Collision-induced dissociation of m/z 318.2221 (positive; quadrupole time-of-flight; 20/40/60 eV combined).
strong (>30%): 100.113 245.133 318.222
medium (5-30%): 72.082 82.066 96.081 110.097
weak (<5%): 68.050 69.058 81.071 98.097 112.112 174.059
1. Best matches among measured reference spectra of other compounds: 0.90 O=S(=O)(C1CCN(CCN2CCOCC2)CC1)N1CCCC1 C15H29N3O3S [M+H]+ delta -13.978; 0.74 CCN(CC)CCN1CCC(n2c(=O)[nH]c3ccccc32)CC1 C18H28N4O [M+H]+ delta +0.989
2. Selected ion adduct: [M+H]+
3. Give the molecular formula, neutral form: C15H31N3O2S
4. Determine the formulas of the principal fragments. 245.133 C11H21N2O2S+; 110.097 C7H12N+; 100.113 C6H14N+; 96.081 C6H10N+; 72.082 C4H10N+
5. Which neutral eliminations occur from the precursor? C4H11N (diethylamine) to 245.133
6. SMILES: CCN(CC)CCN1CCC(S(=O)(=O)N2CCCC2)CC1
